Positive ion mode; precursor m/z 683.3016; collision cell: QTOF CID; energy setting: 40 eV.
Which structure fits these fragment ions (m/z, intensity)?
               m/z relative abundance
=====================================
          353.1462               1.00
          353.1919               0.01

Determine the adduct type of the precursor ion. [2M+Na]+. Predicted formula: C16H21F3N2O2.
